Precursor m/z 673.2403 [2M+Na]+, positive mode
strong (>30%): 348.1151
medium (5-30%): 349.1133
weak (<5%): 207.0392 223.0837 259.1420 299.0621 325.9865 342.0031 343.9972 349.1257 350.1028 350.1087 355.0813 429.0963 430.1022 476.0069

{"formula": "C18H19N3OS", "fragments": "348.1151 C18H19N3NaOS+", "smiles": "N1(CC(=O)N(C)Cc2cccc(C#N)c2)CCc2sccc2C1", "name": "N-[(3-cyanophenyl)methyl]-N-methyl-2-{4H,5H,6H,7H-thieno[3,2-c]pyridin-5-yl}acetamide", "instrument": "Bruker timsTOF Pro 2", "collision_energy": "20/40/60 eV combined", "ccs": "237.9"}
